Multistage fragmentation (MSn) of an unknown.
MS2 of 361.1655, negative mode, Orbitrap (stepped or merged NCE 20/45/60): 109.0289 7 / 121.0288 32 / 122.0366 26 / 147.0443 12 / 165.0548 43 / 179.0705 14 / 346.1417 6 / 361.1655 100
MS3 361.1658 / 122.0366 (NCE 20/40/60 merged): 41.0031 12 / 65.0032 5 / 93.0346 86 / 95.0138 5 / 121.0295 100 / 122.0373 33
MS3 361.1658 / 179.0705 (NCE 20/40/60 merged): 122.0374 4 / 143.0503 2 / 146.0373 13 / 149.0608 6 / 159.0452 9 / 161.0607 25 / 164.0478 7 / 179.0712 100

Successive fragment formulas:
C20H25O6-, minus C13H19O4 gives C7H6O2-
C20H25O6-, minus C10H14O3 gives C10H11O3-
Adduct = [M-H]-
Formula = C20H26O6
Class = Lignans, neolignans and related compounds > Dibenzylbutane lignans
Np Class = Shikimates and Phenylpropanoids > Lignans
Smiles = COc1cc(CC(CO)C(CO)Cc2ccc(O)c(OC)c2)ccc1O
Name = Secoisolariciresinol
Reported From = Vitis vinifera, Taxus wallichiana, Solanum lycopersicum and others
